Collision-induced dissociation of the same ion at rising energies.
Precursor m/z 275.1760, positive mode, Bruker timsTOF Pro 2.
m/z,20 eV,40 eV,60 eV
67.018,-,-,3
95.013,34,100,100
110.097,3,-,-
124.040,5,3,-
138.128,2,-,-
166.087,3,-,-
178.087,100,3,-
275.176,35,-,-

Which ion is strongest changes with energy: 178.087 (C10H12NO2+) at the low end, 95.013 (C5H3O2+) at the high end.
Question: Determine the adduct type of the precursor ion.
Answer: [M+H]+
Question: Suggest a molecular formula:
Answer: C16H22N2O2
Question: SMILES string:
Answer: c1cocc1C(=O)N1CCC(NC(C#C)CCC)CC1
